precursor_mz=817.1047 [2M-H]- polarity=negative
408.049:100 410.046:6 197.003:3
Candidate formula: C20H15N3O3S2
Determine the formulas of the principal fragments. 197.003 C7H5N2O3S-
What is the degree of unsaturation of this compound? 15
Compound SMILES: NS(=O)(=O)c1cccc(NC(=O)c2cc(-c3cccs3)nc3ccccc23)c1
MS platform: Bruker timsTOF Pro 2
Collision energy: 40 eV
Collision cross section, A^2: 266.4
